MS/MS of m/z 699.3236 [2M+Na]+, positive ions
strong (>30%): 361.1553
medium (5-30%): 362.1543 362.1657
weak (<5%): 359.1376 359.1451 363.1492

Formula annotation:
C17H26N2O3S
What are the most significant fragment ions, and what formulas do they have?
361.1553 C17H26N2NaO3S+
Rings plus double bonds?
6
Instrument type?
Bruker timsTOF Pro 2
Energy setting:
60 eV
Collision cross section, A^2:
262.6
